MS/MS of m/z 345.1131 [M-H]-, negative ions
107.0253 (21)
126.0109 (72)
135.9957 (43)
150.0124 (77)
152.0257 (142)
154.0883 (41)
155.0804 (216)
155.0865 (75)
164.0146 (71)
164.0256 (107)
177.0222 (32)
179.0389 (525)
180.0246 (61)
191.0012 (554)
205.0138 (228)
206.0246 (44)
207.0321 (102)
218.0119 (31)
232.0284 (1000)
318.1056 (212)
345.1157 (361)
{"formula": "C17H19ClN4O2", "fragments": "232.0284 C11H7ClN3O-, 179.0389 C9H8ClN2-, 152.0257 C9H2N3-", "rdbe": "10", "groups": "amide, lactam, benzene ring, pyrazole, aryl chloride", "smiles": "C1(=O)CCCC(C(=O)Nc2cnn(-c3ccc(Cl)cc3)c2C)N1C", "name": "N-[1-(4-chlorophenyl)-5-methyl-1H-pyrazol-4-yl]-1-methyl-6-oxopiperidine-2-carboxamide", "instrument": "Bruker timsTOF Pro 2", "collision_energy": "40 eV", "ccs": "188.7"}
